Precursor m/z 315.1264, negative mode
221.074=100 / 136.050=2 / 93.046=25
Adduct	[M-H]-
Formula	C16H17FN4O2
Smiles	NC(=O)C(CNC(=O)Nc1ccncc1)Cc1ccc(F)cc1
Instrument	Bruker timsTOF Pro 2
Collision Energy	20/40/60 eV combined
Ccs	186.2
